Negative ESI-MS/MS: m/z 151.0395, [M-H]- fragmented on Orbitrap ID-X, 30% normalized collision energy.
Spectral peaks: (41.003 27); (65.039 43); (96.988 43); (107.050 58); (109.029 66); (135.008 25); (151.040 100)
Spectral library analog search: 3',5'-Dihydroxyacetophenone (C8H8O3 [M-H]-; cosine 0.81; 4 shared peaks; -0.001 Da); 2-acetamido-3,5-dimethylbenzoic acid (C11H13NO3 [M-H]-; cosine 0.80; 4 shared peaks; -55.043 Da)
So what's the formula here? C8H8O3
How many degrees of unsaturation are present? 5
Structural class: Benzene and substituted derivatives
npclassifier: Shikimates and Phenylpropanoids > Phenylpropanoids (C6-C3)
Putative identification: mandelic acid
In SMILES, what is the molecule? O=C(O)C(O)c1ccccc1
Where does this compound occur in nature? Pisolithus tinctorius, Pisolithus arhizus, Prunus zippeliana, Prunus persica and 2 more
